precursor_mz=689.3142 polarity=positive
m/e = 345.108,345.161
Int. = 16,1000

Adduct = [2M+H]+
Formula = C19H21FN2O3
Fragments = 345.161 C19H22FN2O3+
Instrument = Bruker timsTOF Pro 2
Collision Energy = 20 eV
Ccs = 248.6
